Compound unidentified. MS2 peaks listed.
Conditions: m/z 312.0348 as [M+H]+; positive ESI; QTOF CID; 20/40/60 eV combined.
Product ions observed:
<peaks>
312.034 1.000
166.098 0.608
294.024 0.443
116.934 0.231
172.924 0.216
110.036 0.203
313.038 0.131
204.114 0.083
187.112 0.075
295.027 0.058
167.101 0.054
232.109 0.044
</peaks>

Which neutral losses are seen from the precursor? H2O (water) to 294.024. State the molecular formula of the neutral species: C12H14BrN3O2. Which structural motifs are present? amide; furan; pyrazole; aryl bromide. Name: 5-bromo-N-(3-butyl-1H-pyrazol-5-yl)furan-2-carboxamide. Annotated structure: CCCCc1cc(NC(=O)c2ccc(Br)o2)[nH]n1.
